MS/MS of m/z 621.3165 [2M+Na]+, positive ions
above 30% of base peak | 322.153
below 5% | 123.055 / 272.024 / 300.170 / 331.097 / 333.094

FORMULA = C17H21N3O2
PRECURSOR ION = C34H42N6NaO4+
RDBE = 9
SMILES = COc1ccc2c(c1)CCN(C(=O)c1nn(C)cc1C)CC2
NAME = 3-(1,4-dimethyl-1H-pyrazole-3-carbonyl)-7-methoxy-2,3,4,5-tetrahydro-1H-3-benzazepine
INSTRUMENT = Bruker timsTOF Pro 2
COLLISION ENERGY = 20/40/60 eV combined
CCS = 236.7
